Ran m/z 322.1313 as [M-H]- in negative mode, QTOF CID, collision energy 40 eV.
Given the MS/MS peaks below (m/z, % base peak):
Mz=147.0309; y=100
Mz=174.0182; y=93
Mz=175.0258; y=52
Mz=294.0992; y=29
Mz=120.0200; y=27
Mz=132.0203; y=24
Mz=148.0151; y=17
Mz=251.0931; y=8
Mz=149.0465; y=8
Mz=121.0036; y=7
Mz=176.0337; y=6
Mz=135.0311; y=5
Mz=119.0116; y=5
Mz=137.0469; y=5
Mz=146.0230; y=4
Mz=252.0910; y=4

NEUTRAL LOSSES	C2H4 (ethylene) to 294.0992
FORMULA	C17H17N5O2
SMILES	O=C(Cn1[nH]cc2c(=O)ncnc1-2)NC1(c2ccccc2)CCC1
